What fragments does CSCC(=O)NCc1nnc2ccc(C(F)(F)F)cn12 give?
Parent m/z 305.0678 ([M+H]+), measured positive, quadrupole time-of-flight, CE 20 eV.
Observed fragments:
**High (30-100%)** 200.0437 217.0703 305.0685
**Mid (5-30%)** 188.0436
**Low (0-5%)** 229.0700
CCS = 163.9
